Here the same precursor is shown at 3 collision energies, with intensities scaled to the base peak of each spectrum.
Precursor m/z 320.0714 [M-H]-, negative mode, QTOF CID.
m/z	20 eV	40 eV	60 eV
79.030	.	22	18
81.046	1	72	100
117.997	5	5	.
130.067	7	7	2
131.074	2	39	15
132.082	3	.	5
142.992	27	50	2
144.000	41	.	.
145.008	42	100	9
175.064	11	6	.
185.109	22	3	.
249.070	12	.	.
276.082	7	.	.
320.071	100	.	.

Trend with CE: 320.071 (C14H14N3O4S-) dominant early, 81.046 (C4H5N2-) dominant late.
{"fragments": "175.064 C10H9NO2-; 145.008 C4H5N2O2S-; 144.000 C4H4N2O2S-; 142.992 C4H3N2O2S-; 131.074 C9H9N-; 81.046 C4H5N2-; 79.030 C4H3N2-", "formula": "C14H15N3O4S", "smiles": "C1CCN(S(=O)(=O)c2cnn(C)c2)c2cccc(C(=O)O)c21"}
